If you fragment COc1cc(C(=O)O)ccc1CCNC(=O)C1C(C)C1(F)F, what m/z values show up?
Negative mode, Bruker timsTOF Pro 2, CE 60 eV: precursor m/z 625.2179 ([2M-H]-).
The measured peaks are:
312.1052 999
228.1032 583
165.0556 164
150.0321 160
196.0772 158
94.0300 152
Collision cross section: 233.3
